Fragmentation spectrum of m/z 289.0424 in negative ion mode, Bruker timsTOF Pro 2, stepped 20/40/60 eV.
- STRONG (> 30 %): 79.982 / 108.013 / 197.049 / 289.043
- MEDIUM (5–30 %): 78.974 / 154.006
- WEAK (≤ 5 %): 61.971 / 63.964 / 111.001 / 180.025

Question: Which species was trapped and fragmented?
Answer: [M-H]-
Question: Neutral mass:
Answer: 290.0492
Question: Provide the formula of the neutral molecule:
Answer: C11H15ClN2O3S
Question: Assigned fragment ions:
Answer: 197.049 C9H10ClN2O-; 154.006 C7H5ClNO-; 108.013 C2H6NO2S-; 79.982 H2NO2S-; 78.974 HNO2S-
Question: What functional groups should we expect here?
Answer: amide; sulfonamide; benzene ring; aryl chloride
Question: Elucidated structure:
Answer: CCS(=O)(=O)NCCNC(=O)c1ccc(Cl)cc1
